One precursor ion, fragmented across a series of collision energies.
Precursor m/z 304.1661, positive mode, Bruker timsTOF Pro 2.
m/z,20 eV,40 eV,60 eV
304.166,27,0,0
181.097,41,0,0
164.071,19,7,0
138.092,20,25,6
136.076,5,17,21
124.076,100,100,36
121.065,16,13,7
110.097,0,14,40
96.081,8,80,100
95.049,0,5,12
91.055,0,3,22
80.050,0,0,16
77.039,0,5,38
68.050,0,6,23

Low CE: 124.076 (C7H10NO+) most intense. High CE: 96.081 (C6H10N+) most intense.
1. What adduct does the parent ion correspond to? [M+H]+
2. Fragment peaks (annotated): 181.097 C9H13N2O2+; 164.071 C9H10NO2+; 138.092 C8H12NO+; 136.076 C8H10NO+; 124.076 C7H10NO+; 121.065 C8H9O+; 110.097 C7H12N+; 96.081 C6H10N+
3. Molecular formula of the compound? C16H21N3O3
4. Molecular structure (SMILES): C1CC1N1CC(NC(=O)N2CCCc3occc3C2)CC1=O
